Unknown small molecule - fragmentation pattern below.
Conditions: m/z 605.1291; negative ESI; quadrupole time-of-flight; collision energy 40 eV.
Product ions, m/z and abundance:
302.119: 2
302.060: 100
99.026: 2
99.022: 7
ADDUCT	[2M-H]-
PRECURSOR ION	C28H25N6O6S2-
FORMULA	C14H13N3O3S
SMILES	O=C(NCCN1C(=O)CNC1=O)c1csc2ccccc12
